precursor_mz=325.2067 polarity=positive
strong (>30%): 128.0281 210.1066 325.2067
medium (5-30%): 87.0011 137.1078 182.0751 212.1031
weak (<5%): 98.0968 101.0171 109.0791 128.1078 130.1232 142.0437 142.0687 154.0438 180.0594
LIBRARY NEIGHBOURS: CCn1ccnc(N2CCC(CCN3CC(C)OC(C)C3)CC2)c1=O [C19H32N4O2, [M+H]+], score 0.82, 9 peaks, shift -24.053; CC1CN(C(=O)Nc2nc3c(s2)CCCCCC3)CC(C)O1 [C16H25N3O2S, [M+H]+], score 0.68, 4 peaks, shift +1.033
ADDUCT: [M+H]+
CANDIDATE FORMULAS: C21H25FN2 (-2.3 ppm), C16H28N4OS (+3.2 ppm), C13H32N4OS2 (-7.2 ppm), C18H29ClN2O (+8.0 ppm), C17H29N2O2P (+8.5 ppm); 21 CHNOPSFCl formulas within 10 ppm
FORMULA: C16H28N4OS
PRECURSOR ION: C16H29N4OS+
FRAGMENTS: 210.1066 C10H16N3S+; 182.0751 C8H12N3S+; 154.0438 C6H8N3S+; 142.0437 C5H8N3S+; 137.1078 C8H13N2+; 128.0281 C4H6N3S+; 87.0011 C2H3N2S+
SMILES: Cc1nsc(N2CCC(CCN3CC(C)OC(C)C3)CC2)n1
INSTRUMENT: Bruker timsTOF Pro 2
COLLISION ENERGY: 20/40/60 eV combined
CCS: 173.1
